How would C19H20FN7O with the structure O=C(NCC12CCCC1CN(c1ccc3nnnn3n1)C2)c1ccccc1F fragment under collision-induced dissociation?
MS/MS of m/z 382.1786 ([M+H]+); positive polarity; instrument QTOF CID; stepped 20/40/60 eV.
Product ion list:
mz,height
77.0398,2
79.0559,3
91.0559,3
93.0709,3
95.0303,13
123.0252,100
140.0518,3
145.0776,12
146.0858,13
159.0929,4
160.1132,10
173.1080,5
174.1156,5
175.1241,6
187.1239,14
232.1140,7
261.1405,9
299.1570,10
326.1673,85
382.1800,97
